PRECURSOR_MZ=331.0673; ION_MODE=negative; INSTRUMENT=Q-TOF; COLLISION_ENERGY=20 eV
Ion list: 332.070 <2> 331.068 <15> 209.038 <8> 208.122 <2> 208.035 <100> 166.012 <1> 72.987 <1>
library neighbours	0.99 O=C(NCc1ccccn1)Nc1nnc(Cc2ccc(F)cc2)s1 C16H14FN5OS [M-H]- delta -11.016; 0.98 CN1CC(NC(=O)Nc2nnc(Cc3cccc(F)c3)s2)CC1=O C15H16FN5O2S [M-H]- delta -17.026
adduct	[M-H]-
formula	C15H13FN4O2S
smiles	c1(CNC(=O)Nc2nnc(Cc3ccc(F)cc3)s2)ccco1
